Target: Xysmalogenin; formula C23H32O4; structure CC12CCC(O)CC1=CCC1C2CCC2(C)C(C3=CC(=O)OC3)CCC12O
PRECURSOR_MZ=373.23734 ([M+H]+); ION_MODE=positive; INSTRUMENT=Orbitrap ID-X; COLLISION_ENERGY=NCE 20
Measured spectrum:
1) 373.23923  9 "C23H33O4+"
2) 355.22742  59 "C23H31O3+"
3) 337.21661  100 "C23H29O2+"
4) 319.20642  14 "C23H27O+"
5) 309.22275  12 "C22H29O+"
6) 295.16965  9 "C20H23O2+"
7) 291.21014  14 "C22H27+"
8) 159.11656  17 "C12H15+"
9) 81.06955  6 "C6H9+"
